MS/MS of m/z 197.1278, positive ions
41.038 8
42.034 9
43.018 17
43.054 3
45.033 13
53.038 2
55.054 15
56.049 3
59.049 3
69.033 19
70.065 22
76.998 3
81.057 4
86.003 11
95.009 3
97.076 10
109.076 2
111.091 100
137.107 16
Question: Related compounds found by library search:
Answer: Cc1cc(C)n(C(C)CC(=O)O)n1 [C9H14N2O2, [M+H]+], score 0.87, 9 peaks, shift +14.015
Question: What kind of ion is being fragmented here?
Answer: [M+H]+
Question: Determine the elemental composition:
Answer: C10H16N2O2
Question: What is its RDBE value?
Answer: 4
Question: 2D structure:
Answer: Cc1nn(C(C)CC(=O)O)c(C)c1C
Question: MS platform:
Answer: Orbitrap ID-X
Question: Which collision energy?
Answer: 60% (normalized)
